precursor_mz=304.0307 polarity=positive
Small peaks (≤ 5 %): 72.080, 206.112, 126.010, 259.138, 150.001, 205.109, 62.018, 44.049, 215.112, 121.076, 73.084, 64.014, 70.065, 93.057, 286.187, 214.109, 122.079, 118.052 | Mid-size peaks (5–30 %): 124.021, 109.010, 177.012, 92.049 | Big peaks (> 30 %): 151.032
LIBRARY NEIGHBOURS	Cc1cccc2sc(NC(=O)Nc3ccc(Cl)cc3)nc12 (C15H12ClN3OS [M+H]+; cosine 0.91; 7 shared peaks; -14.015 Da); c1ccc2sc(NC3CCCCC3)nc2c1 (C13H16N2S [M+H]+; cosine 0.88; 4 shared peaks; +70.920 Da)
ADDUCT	[M+H]+
NEUTRAL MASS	303.0233
CANDIDATE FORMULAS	C11H13NO5S2 (-0.3 ppm), C14H10ClN3OS (+0.4 ppm), C10H13Cl2F2NO3 (-2.1 ppm), C10H11FN3O3PS (-2.8 ppm), C10H8F2N3O4P (+4.5 ppm); 27 CHNOPSFCl formulas within 5 ppm
FORMULA	C14H10ClN3OS
FRAGMENTS	177.012 C8H5N2OS+, 151.032 C7H7N2S+, 92.049 C6H6N+
SMILES	O=C(Nc1nc2ccccc2s1)Nc1ccccc1Cl
NAME	N-(1,3-benzothiazol-2-yl)-N'-(2-chlorophenyl)urea
INSTRUMENT	Orbitrap ID-X
COLLISION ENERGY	NCE 60%
